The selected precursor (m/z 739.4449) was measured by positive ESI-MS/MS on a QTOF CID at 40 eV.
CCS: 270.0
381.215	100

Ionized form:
[2M+Na]+
Formula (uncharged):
C21H30N2O3
Molecular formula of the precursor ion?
C42H60N4NaO6+
Exercise: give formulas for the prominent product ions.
381.215 C21H30N2NaO3+
